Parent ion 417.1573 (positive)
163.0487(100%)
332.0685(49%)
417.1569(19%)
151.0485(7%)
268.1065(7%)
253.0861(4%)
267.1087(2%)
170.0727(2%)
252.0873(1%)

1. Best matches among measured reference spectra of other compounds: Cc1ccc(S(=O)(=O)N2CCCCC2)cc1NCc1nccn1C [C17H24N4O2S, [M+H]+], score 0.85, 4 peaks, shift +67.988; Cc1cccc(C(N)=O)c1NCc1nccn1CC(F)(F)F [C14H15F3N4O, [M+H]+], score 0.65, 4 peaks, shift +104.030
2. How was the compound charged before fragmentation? [M+H]+
3. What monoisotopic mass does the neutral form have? 416.1494
4. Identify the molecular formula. C18H23F3N4O2S
5. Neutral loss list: C5H11N (piperidine) to 332.0685
6. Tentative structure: Cc1ccc(S(=O)(=O)N2CCCCC2)cc1NCc1nccn1CC(F)(F)F
7. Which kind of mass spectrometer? Bruker timsTOF Pro 2
8. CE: 20/40/60 eV combined
9. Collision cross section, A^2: 192.7
